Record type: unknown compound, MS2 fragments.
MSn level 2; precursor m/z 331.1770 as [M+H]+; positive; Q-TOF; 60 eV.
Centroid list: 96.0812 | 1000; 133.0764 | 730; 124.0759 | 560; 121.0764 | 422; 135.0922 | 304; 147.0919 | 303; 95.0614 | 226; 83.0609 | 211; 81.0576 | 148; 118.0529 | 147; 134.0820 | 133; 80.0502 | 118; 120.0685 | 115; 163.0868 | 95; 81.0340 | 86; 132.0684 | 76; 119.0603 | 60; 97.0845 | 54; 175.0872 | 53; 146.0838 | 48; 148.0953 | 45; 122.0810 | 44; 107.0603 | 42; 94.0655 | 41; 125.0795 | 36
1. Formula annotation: C17H22N4O3
2. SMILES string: C(C(=O)NCC1CCC(=O)N(C)C1c1nccn1C)c1ccco1
